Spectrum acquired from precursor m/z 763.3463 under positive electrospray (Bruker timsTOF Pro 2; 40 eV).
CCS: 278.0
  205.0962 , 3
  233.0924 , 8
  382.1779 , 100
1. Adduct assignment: [2M+H]+
2. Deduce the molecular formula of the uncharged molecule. C21H23N3O4
3. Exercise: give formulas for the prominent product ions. 382.1779 C21H24N3O4+, 233.0924 C12H13N2O3+, 205.0962 C11H13N2O2+
4. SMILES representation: CCOc1ccc(N2CC(C(=O)Nc3cnc4c(c3)COCC4)CC2=O)cc1
